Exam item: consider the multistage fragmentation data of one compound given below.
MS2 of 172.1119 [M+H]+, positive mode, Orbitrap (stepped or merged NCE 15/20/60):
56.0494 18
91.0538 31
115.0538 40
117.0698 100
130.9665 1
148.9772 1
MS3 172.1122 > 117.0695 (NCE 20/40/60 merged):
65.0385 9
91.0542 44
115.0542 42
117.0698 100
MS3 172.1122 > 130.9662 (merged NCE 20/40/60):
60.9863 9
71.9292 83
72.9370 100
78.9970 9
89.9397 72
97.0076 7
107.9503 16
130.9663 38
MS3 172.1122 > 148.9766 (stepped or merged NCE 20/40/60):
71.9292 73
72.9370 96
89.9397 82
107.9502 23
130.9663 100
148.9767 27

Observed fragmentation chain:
C12H14N+ -(C3H5N)-> C9H9+
FORMULA: C12H13N
CLASS: Benzenoids > Indanes
SMILES: C#CCNC1CCc2ccccc21
NAME: rasagiline
